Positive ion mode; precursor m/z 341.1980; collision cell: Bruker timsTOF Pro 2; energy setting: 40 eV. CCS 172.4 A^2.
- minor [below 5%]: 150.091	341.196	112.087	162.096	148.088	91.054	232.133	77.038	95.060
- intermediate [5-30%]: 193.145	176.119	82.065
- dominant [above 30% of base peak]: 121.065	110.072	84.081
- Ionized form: [M+H]+
- Formula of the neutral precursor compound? C19H24N4O2
- Which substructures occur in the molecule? amide, methoxy, aniline nitrogen, benzene ring, piperidine
- Structure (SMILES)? COc1ccc(CC(=O)N2CCC(Nc3ccc(C)nn3)CC2)cc1
